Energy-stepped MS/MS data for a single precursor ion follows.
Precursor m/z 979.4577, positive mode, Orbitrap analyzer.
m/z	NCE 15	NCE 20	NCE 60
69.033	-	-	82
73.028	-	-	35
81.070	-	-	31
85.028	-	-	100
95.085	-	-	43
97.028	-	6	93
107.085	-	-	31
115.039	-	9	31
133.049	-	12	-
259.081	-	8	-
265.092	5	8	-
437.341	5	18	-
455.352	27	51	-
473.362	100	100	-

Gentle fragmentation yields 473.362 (C30H49O4+) as the main ion, while stronger fragmentation makes 85.028 (C4H5O2+) the main ion.
{"adduct": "[M+H]+", "fragments": "473.362 C30H49O4+; 455.352 C30H47O3+; 437.341 C30H45O2+; 133.049 C5H9O4+; 115.039 C5H7O3+; 107.085 C8H11+; 97.028 C5H5O2+; 95.085 C7H11+", "formula": "C46H74O20S", "np_class": "Terpenoids > Triterpenoids", "smiles": "CC(C)=CC1COC23CC4(CO2)C(CCC2C5(C)CCC(OC6OCC(O)C(OC7OC(COS(=O)(=O)O)C(O)C(O)C7O)C6OC6OC(CO)C(O)C6O)C(C)(C)C5CCC24C)C3C1(C)O", "name": "Bacopaside I", "main_genus": "Bacopa"}
